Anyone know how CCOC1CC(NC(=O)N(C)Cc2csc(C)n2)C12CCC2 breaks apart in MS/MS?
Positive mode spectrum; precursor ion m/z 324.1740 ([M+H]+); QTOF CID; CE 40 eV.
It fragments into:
70.9957(0.07)|112.0219(1.00) (C5H6NS+)|143.0642(0.14) (C6H11N2S+)
CCS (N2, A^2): 182.3
